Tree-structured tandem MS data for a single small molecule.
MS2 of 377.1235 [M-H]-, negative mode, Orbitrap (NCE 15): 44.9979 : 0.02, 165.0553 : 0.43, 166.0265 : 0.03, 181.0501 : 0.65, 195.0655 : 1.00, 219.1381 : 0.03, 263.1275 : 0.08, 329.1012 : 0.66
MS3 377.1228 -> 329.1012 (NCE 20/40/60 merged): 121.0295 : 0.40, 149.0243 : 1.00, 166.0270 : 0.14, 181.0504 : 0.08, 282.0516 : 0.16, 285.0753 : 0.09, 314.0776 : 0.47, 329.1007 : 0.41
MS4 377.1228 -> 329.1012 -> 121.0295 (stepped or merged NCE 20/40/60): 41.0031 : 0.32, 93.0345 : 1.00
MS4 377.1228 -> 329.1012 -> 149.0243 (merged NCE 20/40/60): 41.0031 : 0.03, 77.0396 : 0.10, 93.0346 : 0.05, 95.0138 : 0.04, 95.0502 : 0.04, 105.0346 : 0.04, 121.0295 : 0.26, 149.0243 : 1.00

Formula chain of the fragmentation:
C19H21O8- -(CH4O2)-> C18H17O6- -(C11H12O4)-> C7H5O2-
C19H21O8- -(CH4O2)-> C18H17O6- -(C10H12O3)-> C8H5O3-
1. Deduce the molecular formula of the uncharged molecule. C19H22O8
2. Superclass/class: Lignans, neolignans and related compounds
3. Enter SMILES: COC(=O)c1ccc(OC(CO)C(O)c2ccc(O)c(OC)c2)c(OC)c1
